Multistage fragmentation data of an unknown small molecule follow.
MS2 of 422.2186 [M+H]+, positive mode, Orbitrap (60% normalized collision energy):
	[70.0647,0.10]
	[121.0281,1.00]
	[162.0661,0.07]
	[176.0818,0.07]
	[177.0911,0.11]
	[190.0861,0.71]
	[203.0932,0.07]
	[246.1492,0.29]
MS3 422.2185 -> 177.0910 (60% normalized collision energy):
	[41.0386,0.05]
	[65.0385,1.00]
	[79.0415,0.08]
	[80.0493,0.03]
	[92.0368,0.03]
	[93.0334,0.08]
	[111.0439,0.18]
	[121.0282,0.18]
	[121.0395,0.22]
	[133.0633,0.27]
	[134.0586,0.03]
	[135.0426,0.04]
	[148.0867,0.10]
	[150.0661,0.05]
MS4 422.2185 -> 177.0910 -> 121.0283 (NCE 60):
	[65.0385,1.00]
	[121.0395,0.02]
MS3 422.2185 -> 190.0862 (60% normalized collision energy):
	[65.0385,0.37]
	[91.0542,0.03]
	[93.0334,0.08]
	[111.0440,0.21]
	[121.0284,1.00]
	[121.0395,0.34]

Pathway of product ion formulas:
C23H28N5O3+ -(C12H15N5O)-> C11H13O2+ -(C4H8)-> C7H5O2+
C23H28N5O3+ -(C12H16N4O)-> C11H12NO2+
Question: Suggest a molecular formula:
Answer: C23H27N5O3
Question: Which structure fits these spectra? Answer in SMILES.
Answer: CCCCOc1ccc(C(=O)N2CCN(c3nc4ccncc4n(C)c3=O)CC2)cc1
Question: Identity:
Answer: 2-[4-(4-BUTOXYBENZOYL)PIPERAZIN-1-YL]-4-METHYL-3H,4H-PYRIDO[3,4-B]PYRAZIN-3-ONE
